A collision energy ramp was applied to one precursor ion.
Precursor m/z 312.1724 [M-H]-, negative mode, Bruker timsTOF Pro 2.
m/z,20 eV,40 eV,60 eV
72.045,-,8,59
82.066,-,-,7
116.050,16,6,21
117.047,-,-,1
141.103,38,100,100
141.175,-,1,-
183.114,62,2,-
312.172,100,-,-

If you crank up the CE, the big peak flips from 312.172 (C18H22N3O2-) to 141.103 (C7H13N2O-).
Question: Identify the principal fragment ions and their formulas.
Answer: 183.114 C9H15N2O2-; 141.103 C7H13N2O-; 116.050 C8H6N-; 72.045 C3H6NO-
Question: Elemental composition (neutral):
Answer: C18H23N3O2
Question: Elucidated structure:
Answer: CNC(=O)C1CCCN(C(=O)CCc2c[nH]c3ccccc23)C1
